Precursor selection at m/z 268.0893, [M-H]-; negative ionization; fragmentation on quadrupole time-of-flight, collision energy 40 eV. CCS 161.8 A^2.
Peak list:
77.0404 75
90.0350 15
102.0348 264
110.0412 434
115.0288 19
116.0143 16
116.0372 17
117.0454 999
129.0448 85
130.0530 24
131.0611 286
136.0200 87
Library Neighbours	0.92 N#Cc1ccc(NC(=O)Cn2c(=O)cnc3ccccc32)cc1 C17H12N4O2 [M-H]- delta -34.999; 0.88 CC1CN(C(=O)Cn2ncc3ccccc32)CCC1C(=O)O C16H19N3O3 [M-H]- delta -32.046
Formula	C15H12FN3O
Smiles	O=C(Cn1ncc2ccccc21)Nc1ccc(F)cc1
